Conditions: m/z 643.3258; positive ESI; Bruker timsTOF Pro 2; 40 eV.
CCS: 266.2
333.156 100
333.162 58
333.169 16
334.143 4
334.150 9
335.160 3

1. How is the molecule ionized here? [2M+Na]+
2. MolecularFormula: C19H22N2O2
